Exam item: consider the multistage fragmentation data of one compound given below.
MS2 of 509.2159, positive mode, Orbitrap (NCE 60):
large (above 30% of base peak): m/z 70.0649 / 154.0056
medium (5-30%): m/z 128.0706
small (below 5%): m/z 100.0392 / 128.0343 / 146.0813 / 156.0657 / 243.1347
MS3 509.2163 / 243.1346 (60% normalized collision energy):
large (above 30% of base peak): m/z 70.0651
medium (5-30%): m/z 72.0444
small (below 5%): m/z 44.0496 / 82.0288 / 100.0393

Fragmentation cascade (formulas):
C24H34ClN4O6+, minus C13H15ClN2O2 gives C11H19N2O4+
Q: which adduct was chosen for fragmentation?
[M+H]+
From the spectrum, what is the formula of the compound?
C24H33ClN4O6
Propose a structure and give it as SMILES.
CCOC1OC(=O)CC1NC(=O)C1CCCN1C(=O)C(NC(=O)c1ccc(N)c(Cl)c1)C(C)(C)C
What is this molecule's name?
Belnacasan
